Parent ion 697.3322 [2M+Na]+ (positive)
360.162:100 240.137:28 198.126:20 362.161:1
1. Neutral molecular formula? C18H27NO3S
2. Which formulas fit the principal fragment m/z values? 240.137 C14H19NNaO+; 198.126 C12H17NNa+
3. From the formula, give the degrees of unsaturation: 6
4. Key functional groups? amide, sulfone, benzene ring
5. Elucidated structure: CCCC1c2ccccc2CCN1C(=O)CS(=O)(=O)C(C)(C)C
6. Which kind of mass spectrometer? Bruker timsTOF Pro 2
7. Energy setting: 40 eV
8. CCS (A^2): 262.7
